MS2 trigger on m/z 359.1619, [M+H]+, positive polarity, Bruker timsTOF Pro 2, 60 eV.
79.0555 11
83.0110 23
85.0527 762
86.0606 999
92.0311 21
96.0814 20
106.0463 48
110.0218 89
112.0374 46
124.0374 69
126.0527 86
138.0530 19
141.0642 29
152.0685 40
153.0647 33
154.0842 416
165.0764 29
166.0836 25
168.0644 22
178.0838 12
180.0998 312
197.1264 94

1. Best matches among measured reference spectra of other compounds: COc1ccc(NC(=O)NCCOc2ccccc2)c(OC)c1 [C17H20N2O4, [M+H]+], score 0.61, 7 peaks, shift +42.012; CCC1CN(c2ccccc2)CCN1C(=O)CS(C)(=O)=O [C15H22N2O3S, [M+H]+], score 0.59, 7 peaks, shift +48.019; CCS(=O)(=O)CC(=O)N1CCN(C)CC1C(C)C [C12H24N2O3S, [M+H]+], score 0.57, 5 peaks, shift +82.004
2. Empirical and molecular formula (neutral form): C14H25F3N2O3S
3. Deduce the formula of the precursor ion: C14H26F3N2O3S+
4. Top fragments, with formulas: 197.1264 C8H16F3N2+; 180.0998 C8H13F3N+; 154.0842 C6H11F3N+; 126.0527 C4H7F3N+; 124.0374 C4H5F3N+; 110.0218 C3H3F3N+; 86.0606 C4H8NO+; 85.0527 C4H7NO+
5. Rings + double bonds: 2
6. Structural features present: amide; sulfone; tertiary amine; piperazine; trifluoromethyl
7. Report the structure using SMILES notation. CC1(C)CN(CC(F)(F)F)CCN1C(=O)CS(=O)(=O)C(C)(C)C
